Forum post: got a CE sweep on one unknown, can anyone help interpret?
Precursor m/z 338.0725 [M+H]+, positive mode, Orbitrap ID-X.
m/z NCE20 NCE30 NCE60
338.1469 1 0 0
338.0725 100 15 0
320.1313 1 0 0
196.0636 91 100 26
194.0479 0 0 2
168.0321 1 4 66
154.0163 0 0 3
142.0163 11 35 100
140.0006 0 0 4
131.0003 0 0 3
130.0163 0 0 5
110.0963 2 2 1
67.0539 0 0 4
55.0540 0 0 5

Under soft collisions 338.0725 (C15H17ClN3O2S+) leads; under hard collisions 142.0163 (C5H5ClN3+) leads.
Which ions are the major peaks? 196.0636 C9H11ClN3+, 168.0321 C7H7ClN3+, 142.0163 C5H5ClN3+
What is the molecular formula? C15H16ClN3O2S
Any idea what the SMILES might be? c1ccccc1S(=O)(=O)C1CCN(c2ncc(Cl)cn2)CC1
